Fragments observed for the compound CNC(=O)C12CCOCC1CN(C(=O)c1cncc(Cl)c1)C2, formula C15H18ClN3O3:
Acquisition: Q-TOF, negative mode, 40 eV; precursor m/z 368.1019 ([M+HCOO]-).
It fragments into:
high (above 30% of base peak):
111.9951 [C5H3ClN-] 155.0014 [C6H4ClN2O-] 235.0646 [C12H12ClN2O-] 247.0646 [C13H12ClN2O-] 265.0747 [C13H14ClN2O2-]
mid (5-30%):
97.0659 [C6H9O-] 126.0918 [C7H12NO-] 154.0869 [C8H12NO2-]
CCS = 182.0
